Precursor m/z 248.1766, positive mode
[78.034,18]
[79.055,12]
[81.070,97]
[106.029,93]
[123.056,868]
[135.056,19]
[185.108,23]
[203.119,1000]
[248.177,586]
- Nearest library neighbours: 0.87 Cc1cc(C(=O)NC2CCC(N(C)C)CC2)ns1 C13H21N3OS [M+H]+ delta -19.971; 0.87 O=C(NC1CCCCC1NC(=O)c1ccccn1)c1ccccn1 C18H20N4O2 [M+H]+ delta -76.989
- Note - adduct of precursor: [M+H]+
- What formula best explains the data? C14H21N3O
- Ion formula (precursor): C14H22N3O+
- Neutral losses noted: C2H7N (dimethylamine or ethylamine) to 203.119
- In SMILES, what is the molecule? CN(C)C1(CNC(=O)c2ccccn2)CCCC1
- Which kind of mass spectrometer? Bruker timsTOF Pro 2
- CE: 20 eV
